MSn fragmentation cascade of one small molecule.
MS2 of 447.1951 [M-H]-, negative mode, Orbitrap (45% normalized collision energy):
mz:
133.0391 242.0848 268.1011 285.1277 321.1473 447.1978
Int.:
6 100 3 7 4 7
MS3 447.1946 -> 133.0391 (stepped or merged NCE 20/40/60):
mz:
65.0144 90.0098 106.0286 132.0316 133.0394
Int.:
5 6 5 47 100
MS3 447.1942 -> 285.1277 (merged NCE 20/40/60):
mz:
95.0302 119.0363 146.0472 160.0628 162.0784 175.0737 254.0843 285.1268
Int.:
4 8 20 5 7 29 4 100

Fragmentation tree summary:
C24H24FN6O2- -(C19H21FNO2)-> C5H3N5-
C24H24FN6O2- -(C10H10O2)-> C14H14FN6-
1. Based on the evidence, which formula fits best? C24H25FN6O2
2. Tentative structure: CC(C)Oc1ccc(C(=O)NCCn2ncc3c(NCc4ccc(F)cc4)ncnc32)cc1
